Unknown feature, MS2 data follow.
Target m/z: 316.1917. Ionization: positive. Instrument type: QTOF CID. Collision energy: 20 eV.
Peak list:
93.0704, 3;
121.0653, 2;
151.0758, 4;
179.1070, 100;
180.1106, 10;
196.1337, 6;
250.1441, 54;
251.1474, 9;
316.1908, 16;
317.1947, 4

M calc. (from [M+H]+): 316.1917 - 1.0073 = 315.1844 Da
A 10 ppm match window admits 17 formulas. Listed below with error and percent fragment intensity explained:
C12H25N7OS +0.9 ppm, 88%
C19H25NO3 +3.1 ppm, 88%
C14H26ClN5O +5.8 ppm, 88%
C13H26N5O2P +6.4 ppm, 88%
Tie-break: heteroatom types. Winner C19H25NO3 (+3.1 ppm, RDBE 8); runner-up C12H25N7OS needs more element kinds.
Key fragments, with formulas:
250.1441 C14H20NO3+, loss of C5H6
196.1337 C11H18NO2+, loss of C8H8O
179.1070 C11H15O2+, loss of C8H11NO
151.0758 C9H11O2+, loss of C10H15NO
Rough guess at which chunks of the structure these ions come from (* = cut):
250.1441 *CC(*)C(=O)NC(C)Cc1ccc(OC)c(OC)c1
196.1337 *NC(C)Cc1ccc(OC)c(OC)c1
179.1070 *C(C)Cc1ccc(OC)c(OC)c1
151.0758 *Cc1ccc(OC)c(OC)c1
Pretty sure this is N-[1-(3,4-dimethoxyphenyl)propan-2-yl]bicyclo[2.2.1]hept-5-ene-2-carboxamide, C19H25NO3, SMILES COc1ccc(CC(C)NC(=O)C2CC3C=CC2C3)cc1OC.
